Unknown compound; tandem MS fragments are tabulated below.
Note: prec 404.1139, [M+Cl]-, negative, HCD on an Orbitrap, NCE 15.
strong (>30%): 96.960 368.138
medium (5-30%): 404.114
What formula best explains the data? C17H24ClN3O4
SMILES: COc1cc(NC(=O)N2CCCC(CNC(C)=O)C2)c(OC)cc1Cl
